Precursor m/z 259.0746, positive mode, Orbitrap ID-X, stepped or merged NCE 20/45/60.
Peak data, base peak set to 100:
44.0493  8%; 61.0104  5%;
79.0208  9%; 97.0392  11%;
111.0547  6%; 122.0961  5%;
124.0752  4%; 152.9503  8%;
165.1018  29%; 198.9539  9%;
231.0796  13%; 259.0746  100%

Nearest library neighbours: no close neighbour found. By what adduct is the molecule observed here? [M+H-H2O]+. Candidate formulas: C10H16N2O5S (-0.4 ppm), C8H18FO7P (+1.7 ppm), C13H12F4O2 (+2.0 ppm), C9H14FN4O3P (-3.1 ppm); 20 CHNOPSFCl formulas within 5 ppm. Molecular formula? C10H16N2O5S. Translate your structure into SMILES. O=C(O)CCCCC1C2NC(=O)NC2CS1(=O)=O. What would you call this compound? Biotin sulfone.
